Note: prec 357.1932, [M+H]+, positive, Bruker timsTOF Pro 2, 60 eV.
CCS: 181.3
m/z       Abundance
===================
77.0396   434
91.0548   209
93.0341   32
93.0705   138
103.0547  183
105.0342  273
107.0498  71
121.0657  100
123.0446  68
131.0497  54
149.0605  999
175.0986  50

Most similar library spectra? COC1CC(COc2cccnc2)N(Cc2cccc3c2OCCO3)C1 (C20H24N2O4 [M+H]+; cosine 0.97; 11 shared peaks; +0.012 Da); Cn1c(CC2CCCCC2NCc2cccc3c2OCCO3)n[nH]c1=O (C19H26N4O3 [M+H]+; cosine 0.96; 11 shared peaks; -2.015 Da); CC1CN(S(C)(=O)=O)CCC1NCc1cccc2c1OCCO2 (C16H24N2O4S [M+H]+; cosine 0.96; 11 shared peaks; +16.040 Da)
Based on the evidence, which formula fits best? C19H24N4O3
Which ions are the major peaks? 149.0605 C9H9O2+, 121.0657 C8H9O+, 107.0498 C7H7O+, 105.0342 C7H5O+, 103.0547 C8H7+, 93.0705 C7H9+, 91.0548 C7H7+, 77.0396 C6H5+
What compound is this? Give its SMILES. COC1CC(c2nc(C3CC3)n[nH]2)N(Cc2cccc3c2OCCO3)C1
